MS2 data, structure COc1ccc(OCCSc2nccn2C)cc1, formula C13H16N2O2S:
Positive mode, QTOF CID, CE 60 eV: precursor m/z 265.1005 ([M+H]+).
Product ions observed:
{"mass_to_charge": [65.039, 69.045, 71.990, 77.039, 79.054, 81.045, 86.006, 91.054, 92.026, 95.049, 107.049, 108.058, 113.017, 114.025, 115.032, 123.044], "ab": [11, 21, 56, 59, 13, 33, 43, 43, 39, 40, 8, 12, 66, 100, 35, 13], "annotation": ["C5H5+", "C3H5N2+", "", "C6H5+", "C6H7+", "C4H5N2+", "", "C7H7+", "C6H4O+", "C6H7O+", "C7H7O+", "C7H8O+", "C4H5N2S+", "C4H6N2S+", "C4H7N2S+", "C7H7O2+"]}
Ion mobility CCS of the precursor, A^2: 159.9
